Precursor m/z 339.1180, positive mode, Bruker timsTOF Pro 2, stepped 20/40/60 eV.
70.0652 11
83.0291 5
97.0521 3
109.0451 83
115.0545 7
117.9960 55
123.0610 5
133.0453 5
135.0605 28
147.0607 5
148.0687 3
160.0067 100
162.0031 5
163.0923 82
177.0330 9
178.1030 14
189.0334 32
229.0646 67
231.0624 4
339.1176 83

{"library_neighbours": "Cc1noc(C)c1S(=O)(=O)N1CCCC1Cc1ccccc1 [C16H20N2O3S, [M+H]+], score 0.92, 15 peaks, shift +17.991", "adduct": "[M+H]+", "formula": "C16H19FN2O3S", "smiles": "Cc1noc(C)c1S(=O)(=O)N1CCCC1Cc1cccc(F)c1", "name": "4-({2-[(3-fluorophenyl)methyl]pyrrolidin-1-yl}sulfonyl)-3,5-dimethyl-1,2-oxazole"}
